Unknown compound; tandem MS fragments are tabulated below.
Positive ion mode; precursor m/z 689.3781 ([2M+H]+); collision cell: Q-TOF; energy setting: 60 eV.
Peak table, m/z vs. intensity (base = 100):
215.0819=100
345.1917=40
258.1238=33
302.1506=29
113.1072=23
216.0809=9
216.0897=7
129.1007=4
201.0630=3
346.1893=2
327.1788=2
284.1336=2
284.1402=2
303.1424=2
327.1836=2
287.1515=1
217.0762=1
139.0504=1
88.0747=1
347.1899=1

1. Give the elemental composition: C18H24N4O3
2. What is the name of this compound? 2-{4-[1-(2-methoxy-5-methylphenyl)-1H-pyrazole-3-carbonyl]piperazin-1-yl}ethan-1-ol
3. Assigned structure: COc1ccc(C)cc1-n1ccc(C(=O)N2CCN(CCO)CC2)n1
